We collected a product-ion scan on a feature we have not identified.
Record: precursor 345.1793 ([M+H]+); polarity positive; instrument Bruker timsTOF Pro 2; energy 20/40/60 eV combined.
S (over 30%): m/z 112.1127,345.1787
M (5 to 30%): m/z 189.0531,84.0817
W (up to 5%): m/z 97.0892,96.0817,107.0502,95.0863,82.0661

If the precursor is [M+H]+, then M = 345.1793 - 1.0073 = 344.1720 Da.
Of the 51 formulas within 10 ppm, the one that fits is C17H23F3N2O2 (+2.5 ppm, RDBE 6).
Fragment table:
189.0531 C9H8F3O+, loss of C8H16N2O
112.1127 C7H14N+, loss of C10H10F3NO2
97.0892 C6H11N+, loss of C11H13F3NO2
96.0817 C6H10N+, loss of C11H14F3NO2
84.0817 C5H10N+, loss of C12H14F3NO2; tetrahydropyridinium (piperidine type)
Each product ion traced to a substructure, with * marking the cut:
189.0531 *Cc1ccc(OCC(F)(F)F)cc1
112.1127 *C1NCCCC1(C)C
The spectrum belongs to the C17H23F3N2O2 compound CC1(C)CCCNC1C(=O)NCc1ccc(OCC(F)(F)F)cc1.
Exact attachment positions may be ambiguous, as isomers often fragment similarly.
